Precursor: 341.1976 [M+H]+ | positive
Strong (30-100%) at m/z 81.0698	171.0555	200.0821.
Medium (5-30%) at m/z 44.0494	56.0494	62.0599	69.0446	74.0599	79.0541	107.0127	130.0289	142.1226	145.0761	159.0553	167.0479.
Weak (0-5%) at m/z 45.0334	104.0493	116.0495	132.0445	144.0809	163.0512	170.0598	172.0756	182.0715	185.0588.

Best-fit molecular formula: C19H24N4O2. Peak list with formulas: 200.0821 C11H10N3O+; 171.0555 C10H7N2O+; 142.1226 C8H16NO+; 81.0698 C6H9+; 79.0541 C6H7+; 74.0599 C3H8NO+; 69.0446 C3H5N2+; 44.0494 C2H6N+. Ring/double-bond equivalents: 10. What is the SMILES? Cn1cc(NC(=O)N2CCOC3(CCCC3)C2)c(-c2ccccc2)n1. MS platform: Orbitrap ID-X. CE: NCE 60%.
